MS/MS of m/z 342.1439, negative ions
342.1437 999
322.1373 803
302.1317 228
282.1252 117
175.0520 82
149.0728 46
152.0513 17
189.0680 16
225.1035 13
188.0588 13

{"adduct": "[M-H]-", "formula": "C16H20F3N3O2", "name": "N-methyl-3-{2-[3-(trifluoromethyl)piperidin-1-yl]acetamido}benzamide", "smiles": "CNC(=O)c1cccc(NC(=O)CN2CCCC(C(F)(F)F)C2)c1", "instrument": "Bruker timsTOF Pro 2", "collision_energy": "20 eV", "ccs": "183.3"}
